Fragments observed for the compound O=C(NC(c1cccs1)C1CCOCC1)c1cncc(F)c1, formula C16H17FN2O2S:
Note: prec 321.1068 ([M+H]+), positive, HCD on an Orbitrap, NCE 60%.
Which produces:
high [30-100%] | 141.046 [C6H6FN2O+], 135.026 [C8H7S+], 98.040 [C5H5FN+], 97.010 [C5H5S+], 83.049 [C5H7O+]
mid [5-30%] | 186.091, 184.075, 163.057 [C10H11S+], 158.060, 137.042 [C8H9S+], 129.069, 91.054
